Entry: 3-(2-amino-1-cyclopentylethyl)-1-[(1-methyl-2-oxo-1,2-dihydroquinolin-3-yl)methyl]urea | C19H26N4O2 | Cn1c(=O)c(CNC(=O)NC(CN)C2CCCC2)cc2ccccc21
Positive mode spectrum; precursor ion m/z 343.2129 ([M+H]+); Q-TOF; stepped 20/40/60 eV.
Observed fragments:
172.0765 100 C11H10NO+
144.0813 40 C10H10N+
129.1391 38 C7H17N2+
189.1029 31 C11H13N2O+
112.1124 18 C7H14N+
95.0857 8 C7H11+
343.2128 6 C19H27N4O2+
215.0822 3 C12H11N2O2+
326.1864 3 C19H24N3O2+
143.0731 2 C10H9N+
Collision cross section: 185.9
